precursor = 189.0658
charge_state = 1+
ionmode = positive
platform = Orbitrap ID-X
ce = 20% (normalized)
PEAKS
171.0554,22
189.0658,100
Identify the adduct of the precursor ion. [M+H]+
Composition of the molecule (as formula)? C10H8N2O2
Proposed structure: O=C(O)c1ccn(-c2ccccc2)n1
What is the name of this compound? 1-phenyl-1H-pyrazole-3-carboxylic acid
